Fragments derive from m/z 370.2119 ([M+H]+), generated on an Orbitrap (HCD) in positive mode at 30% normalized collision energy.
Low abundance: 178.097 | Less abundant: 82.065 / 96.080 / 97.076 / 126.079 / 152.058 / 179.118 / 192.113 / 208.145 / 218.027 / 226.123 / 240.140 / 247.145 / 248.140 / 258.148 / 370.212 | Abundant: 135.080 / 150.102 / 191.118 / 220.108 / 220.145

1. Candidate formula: C21H27N3O3
2. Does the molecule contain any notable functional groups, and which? amide, benzene ring, pyrrolidine
3. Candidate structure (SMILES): Cc1ccc(C)c(OCC(=O)N2CCC3CCC32c2nnc(C(C)C)o2)c1
